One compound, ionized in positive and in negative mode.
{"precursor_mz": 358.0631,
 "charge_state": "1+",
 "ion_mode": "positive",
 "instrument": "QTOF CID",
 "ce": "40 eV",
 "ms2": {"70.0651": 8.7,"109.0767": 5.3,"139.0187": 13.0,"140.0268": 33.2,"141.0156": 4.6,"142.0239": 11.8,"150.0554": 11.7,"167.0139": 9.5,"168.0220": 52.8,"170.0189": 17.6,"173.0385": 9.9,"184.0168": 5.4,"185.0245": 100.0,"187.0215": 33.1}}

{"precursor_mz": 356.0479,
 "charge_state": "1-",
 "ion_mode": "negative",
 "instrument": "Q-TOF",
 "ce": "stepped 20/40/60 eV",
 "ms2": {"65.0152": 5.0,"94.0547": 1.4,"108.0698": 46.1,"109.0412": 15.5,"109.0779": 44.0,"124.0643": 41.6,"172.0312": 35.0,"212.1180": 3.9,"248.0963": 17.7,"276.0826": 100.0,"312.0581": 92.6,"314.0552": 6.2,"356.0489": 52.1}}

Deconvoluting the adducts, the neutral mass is 357.0558 from 358.0631 as [M+H]+; 357.0552 from 356.0479 as [M-H]-.
{"formula": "C14H16ClN3O4S", "fragments": "from the [M+H]+ precursor, 168.0220 C6H6N3OS+, 150.0554 C8H8NO2+, 140.0268 C7H7ClN+, 109.0767 C6H9N2+", "smiles": "Cc1cc(Cl)c(C(=O)O)cc1NS(=O)(=O)c1c[nH]c(C(C)C)n1"}
